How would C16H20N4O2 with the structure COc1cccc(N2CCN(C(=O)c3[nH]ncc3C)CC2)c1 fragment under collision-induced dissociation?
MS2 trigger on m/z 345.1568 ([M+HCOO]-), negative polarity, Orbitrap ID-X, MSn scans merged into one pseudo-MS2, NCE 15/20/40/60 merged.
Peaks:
299.1513 100 C16H19N4O2-
80.0505 75 C5H6N-
41.9983 33 CNO-
160.0768 33 C10H10NO-
187.0875 26 C11H11N2O-
81.0457 17 C4H5N2-
191.0825 16 C10H11N2O2-
145.0533 15 C9H7NO-
